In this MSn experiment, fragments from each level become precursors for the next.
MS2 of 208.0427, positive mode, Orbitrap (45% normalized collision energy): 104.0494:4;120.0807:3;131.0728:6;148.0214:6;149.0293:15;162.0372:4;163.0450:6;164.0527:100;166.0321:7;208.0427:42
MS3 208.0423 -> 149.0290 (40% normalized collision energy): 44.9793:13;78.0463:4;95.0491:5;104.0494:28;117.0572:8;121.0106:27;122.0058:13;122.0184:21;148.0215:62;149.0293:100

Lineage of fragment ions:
C10H10NO2S+ -(C2H3O2)-> C8H7NS+
1. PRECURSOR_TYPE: [M+H]+
2. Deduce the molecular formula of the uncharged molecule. C10H9NO2S
3. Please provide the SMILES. Cc1cc(C)c2cc(C(=O)O)sc2n1
4. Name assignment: 4,6-dimethylthieno[2,3-b]pyridine-2-carboxylic acid
